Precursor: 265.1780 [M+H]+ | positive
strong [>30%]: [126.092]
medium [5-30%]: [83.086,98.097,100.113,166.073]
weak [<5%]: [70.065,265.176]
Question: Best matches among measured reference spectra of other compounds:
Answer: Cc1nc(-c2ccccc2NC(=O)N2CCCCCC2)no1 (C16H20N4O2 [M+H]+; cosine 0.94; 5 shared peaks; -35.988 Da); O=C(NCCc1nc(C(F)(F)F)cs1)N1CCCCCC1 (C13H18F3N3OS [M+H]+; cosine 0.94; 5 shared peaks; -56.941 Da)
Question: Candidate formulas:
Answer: C12H20N6O (+3.3 ppm), C14H26F2S (-6.1 ppm), C17H22F2 (+6.7 ppm), C11H24N2O5 (+8.3 ppm); 11 CHNOPSFCl formulas within 10 ppm
Question: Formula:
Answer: C12H20N6O
Question: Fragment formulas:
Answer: 166.073 C6H8N5O+, 126.092 C7H12NO+, 100.113 C6H14N+
Question: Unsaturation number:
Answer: 6
Question: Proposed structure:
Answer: CCC1CCCN1C(=O)NCc1nnnn1C1CC1
Question: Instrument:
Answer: Bruker timsTOF Pro 2
Question: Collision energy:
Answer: 20 eV
Question: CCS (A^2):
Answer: 163.9
